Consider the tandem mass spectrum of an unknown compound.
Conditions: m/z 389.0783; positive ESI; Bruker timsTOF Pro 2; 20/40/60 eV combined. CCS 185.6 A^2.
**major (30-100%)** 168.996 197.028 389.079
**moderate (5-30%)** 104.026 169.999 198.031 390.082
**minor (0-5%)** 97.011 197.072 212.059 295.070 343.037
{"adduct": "[M+H]+", "formula": "C16H15F3N2O4S", "smiles": "CCS(=O)(=O)c1ccccc1C(=O)Nc1ccc(OCC(F)(F)F)nc1"}
